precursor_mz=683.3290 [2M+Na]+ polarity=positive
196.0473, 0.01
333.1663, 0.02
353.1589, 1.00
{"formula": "C17H22N4O3", "instrument": "Bruker timsTOF Pro 2", "collision_energy": "40 eV", "ccs": "250.0"}
